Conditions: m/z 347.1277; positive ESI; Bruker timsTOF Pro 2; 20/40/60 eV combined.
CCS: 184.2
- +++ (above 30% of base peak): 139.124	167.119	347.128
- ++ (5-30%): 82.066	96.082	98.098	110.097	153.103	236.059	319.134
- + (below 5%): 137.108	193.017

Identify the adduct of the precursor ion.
[M+H]+
Formula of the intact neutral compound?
C17H19ClN4O2
Precursor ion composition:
C17H20ClN4O2+
For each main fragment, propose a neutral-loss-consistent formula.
319.134 C16H20ClN4O+; 167.119 C9H15N2O+; 139.124 C8H15N2+; 98.098 C6H12N+; 96.082 C6H10N+
Canonical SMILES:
C1C2CCCCN2C(=O)CN1Cc1nc2ccc(Cl)cc2c(=O)[nH]1
